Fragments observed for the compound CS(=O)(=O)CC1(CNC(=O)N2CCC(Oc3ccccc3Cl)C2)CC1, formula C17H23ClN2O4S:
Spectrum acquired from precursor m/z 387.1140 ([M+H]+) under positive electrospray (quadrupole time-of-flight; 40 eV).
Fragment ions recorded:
- dominant (30-100%): 146.073, 153.010 [C8H6ClO+], 195.021 [C10H8ClO2+], 196.016 [C9H7ClNO2+], 198.068 [C10H13ClNO+], 224.048 [C11H11ClNO2+]
- intermediate (5-30%): 70.066 [C4H8N+], 125.015 [C7H6Cl+], 126.995 [C6H4ClO+], 141.011 [C7H6ClO+], 145.065 [C10H9O+], 167.026 [C9H8ClO+], 181.042 [C10H10ClO+]
- minor (0-5%): 96.045 [C5H6NO+], 99.000 [C5H4Cl+], 111.000 [C6H4Cl+], 113.016 [C6H6Cl+], 117.070 [C9H9+], 131.049 [C9H7O+], 147.047 [C6H11O2S+]
CCS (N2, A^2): 185.5
